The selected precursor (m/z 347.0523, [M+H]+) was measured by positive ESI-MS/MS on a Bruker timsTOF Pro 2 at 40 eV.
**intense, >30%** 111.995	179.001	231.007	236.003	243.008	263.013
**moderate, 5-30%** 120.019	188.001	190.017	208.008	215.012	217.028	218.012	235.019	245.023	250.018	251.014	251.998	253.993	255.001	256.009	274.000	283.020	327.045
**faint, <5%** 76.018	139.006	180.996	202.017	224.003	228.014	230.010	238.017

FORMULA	C13H10ClF3N4O2
RDBE	9
GROUPS	amide, alcohol, pyridine, pyrazole, trifluoromethyl, aryl chloride
SMILES	O=C(c1cnn(-c2ncccc2Cl)c1C(F)(F)F)N1CC(O)C1
